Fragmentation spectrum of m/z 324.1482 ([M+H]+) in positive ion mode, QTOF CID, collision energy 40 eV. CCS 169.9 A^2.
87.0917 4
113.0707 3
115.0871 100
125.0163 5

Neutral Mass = 323.1401
Candidate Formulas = C13H23ClFN3O3 (-0.8 ppm), C16H22ClN3O2 (+2.7 ppm), C9H16F3N9O (-6.4 ppm); 36 CHNOPSFCl formulas within 10 ppm
Formula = C16H22ClN3O2
Fragments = 125.0163 C7H6Cl+; 115.0871 C5H11N2O+; 113.0707 C5H9N2O+; 87.0917 C4H11N2+
Smiles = CN1CCC(NC(=O)NCC(C)(C)c2cccc(Cl)c2)C1=O
